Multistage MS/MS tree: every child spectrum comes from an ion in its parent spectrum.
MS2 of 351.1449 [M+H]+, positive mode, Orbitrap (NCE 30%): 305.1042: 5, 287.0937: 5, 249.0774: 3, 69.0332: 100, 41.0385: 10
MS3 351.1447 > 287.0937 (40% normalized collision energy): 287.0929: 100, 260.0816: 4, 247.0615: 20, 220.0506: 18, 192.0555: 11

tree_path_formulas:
C19H19N4O3+ -(C2H8O2)-> C17H11N4O+
1. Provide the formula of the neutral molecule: C19H18N4O3
2. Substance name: JAK3-IN-6
3. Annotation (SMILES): C=C(C)C(=O)Nc1cccc(-c2ncnc3[nH]cc(C(=O)OCC)c23)c1
